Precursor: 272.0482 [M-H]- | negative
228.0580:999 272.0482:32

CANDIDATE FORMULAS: C14H12NO3P (0.0 ppm), C15H12ClNO2 (-0.7 ppm), C10H9F2N3O4 (-2.3 ppm); 18 CHNOPSFCl formulas within 5 ppm
FORMULA: C15H12ClNO2
FRAGMENTS: 228.0580 C14H11ClN-
RDBE: 10
CLASS: Organoheterocyclic compounds > Indoles and derivatives > Carbazoles
SMILES: CC(C(=O)O)c1ccc2c(c1)[nH]c1ccc(Cl)cc12
NAME: carprofen
INSTRUMENT: Orbitrap ID-X
COLLISION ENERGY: 15% (normalized)
